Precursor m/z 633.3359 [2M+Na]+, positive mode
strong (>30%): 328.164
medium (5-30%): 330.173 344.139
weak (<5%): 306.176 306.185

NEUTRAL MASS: 305.1739
FORMULA: C16H23N3O3
FRAGMENTS: 328.164 C16H23N3NaO3+
INSTRUMENT: Bruker timsTOF Pro 2
COLLISION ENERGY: 20 eV
CCS: 234.2
